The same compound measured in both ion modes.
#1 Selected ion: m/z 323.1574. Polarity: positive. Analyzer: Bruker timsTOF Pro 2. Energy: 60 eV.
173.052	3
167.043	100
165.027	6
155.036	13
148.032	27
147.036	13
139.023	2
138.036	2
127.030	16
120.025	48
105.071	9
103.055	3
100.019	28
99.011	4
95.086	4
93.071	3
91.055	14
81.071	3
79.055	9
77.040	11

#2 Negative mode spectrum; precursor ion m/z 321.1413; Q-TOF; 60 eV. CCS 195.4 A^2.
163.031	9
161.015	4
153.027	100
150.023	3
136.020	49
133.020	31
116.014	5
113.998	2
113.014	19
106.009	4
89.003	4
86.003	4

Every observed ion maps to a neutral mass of 322.1501 from 323.1574 as [M+H]+; 322.1486 from 321.1413 as [M-H]-.
1. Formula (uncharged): C17H20F2N2O2
2. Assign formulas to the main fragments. from the [M-H]- precursor, 153.027 C7H3F2N2-, 133.020 C7H2FN2-, 113.014 C7HN2-, 106.009 C6HFN-
3. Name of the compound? 3,5-difluoro-4-[({1-hydroxy-8-oxaspiro[4.5]decan-2-yl}methyl)amino]benzonitrile
4. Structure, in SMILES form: OC1C(CNc2c(F)cc(C#N)cc2F)CCC12CCOCC2
